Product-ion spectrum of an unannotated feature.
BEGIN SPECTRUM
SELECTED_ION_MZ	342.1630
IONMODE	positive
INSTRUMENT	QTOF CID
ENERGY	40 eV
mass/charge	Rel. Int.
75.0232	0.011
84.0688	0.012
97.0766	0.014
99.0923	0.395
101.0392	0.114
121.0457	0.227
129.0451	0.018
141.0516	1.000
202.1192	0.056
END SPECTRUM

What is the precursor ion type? [M+H]+
What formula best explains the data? C16H21F2N3O3
Compound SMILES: CC(c1ccc(F)cc1F)N1CCN(CC(=O)NCC(=O)O)CC1
Structure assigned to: 2-(2-{4-[1-(2,4-difluorophenyl)ethyl]piperazin-1-yl}acetamido)acetic acid
